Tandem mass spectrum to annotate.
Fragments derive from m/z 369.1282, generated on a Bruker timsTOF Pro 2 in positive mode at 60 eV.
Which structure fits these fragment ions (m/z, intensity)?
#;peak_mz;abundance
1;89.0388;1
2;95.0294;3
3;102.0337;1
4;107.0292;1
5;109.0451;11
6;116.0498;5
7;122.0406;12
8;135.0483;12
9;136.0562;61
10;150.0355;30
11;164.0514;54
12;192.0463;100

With [M+H]+ as the ion type, we get M = 369.1282 - 1.0073 = 368.1209.
Formula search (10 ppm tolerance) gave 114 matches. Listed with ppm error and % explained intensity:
C15H15F3N6O2 +0.2 ppm, 100%
C17H21FN2O4S +0.9 ppm, 100%
C20H18ClFN4 +1.4 ppm, 100%
Fragment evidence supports C17H21FN2O4S and C15H15F3N6O2 equally; accepted formula C17H21FN2O4S at +0.9 ppm with RDBE 8.
Fragment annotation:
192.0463 C10H7FNO2+, loss of C7H15NO2S
164.0514 C9H7FNO+, loss of C8H15NO3S
150.0355 C8H5FNO+, loss of C9H17NO3S
136.0562 C8H7FN+, loss of C9H15NO4S
122.0406 C7H5FN+, loss of C10H17NO4S
116.0498 C8H6N+, loss of C9H16FNO4S
109.0451 C7H6F+, loss of C10H16N2O4S; fluorobenzyl
Putative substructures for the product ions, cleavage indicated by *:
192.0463 *C(=O)c1cc2c(cc1F)NC(=O)CC2
164.0514 *c1cc2c(cc1F)NC(=O)CC2
Taken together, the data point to CC(CS(C)(=O)=O)N(C(=O)c1cc2c(cc1F)NC(=O)CC2)C1CC1 (C17H21FN2O4S).
